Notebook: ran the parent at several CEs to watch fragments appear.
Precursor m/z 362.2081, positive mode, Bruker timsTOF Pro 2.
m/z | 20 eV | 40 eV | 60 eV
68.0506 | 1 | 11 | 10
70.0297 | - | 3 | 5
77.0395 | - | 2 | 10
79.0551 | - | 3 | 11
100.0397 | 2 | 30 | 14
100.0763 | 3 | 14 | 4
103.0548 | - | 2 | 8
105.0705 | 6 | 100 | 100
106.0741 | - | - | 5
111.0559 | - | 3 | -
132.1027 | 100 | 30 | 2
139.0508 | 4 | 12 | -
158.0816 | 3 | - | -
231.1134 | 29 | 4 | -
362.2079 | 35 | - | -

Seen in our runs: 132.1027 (C6H14NO2+) tops the low-energy scan, 105.0705 (C8H9+) tops the high-energy scan.
adduct: [M+H]+
fragments: 231.1134 C13H15N2O2+; 139.0508 C6H7N2O2+; 132.1027 C6H14NO2+; 105.0705 C8H9+; 100.0763 C5H10NO+; 100.0397 C4H6NO2+; 79.0551 C6H7+; 68.0506 C4H6N+
formula: C19H27N3O4
smiles: COC1CN(C(=O)NC2CCN(Cc3ccc(C)cc3)C2=O)CC1OC
